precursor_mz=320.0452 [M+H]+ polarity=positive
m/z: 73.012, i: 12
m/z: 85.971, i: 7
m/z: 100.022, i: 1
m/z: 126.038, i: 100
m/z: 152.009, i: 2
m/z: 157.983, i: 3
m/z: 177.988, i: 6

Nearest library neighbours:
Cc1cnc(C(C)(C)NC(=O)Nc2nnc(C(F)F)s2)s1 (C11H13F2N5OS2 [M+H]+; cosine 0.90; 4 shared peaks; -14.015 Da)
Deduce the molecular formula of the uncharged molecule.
C10H11F2N5OS2
Which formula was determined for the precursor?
C10H12F2N5OS2+
SMILES:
Cc1csc(C(C)NC(=O)Nc2nnc(C(F)F)s2)n1
MS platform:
Bruker timsTOF Pro 2
Energy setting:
60 eV
CCS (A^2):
167.1
